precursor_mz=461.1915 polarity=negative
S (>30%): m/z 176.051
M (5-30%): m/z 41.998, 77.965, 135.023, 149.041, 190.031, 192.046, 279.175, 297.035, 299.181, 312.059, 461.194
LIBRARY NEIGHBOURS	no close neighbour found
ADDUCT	[M-H]-
CANDIDATE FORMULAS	C24H31FN2O4S (-0.2 ppm), C13H27F4N10O2P (-1.0 ppm), C23H29F2N4O2P (-1.8 ppm), C15H32ClFN6O7 (-3.7 ppm), C22H31ClN6OS (+4.2 ppm); 108 CHNOPSFCl formulas within 5 ppm
FORMULA	C24H31FN2O4S
FRAGMENTS	297.035 C12H10FN2O4S-; 192.046 C10H7FNO2-; 176.051 C10H7FNO-
DIAGNOSTIC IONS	41.998 = cyanate
SMILES	O=C(NS(=O)(=O)N1CCC1)c1cc(C2CC2)c(OCC23CC4CC(CC(C4)C2)C3)cc1F
INSTRUMENT	Orbitrap ID-X
COLLISION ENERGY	NCE 60%
